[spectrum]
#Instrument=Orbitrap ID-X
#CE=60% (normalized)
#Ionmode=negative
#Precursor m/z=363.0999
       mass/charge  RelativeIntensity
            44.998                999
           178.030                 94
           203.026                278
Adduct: [M+HCOO]-
Formula: C16H15FN2O4
Fragments: 44.998 CHO2-
Class: Organoheterocyclic compounds > Quinolines and derivatives > Quinoline carboxylic acids
Smiles: c1(C(=O)O)cn2c3c(c(C4(N)CC4)c(F)cc3c1=O)OCC2C
Name: Pazufloxacin
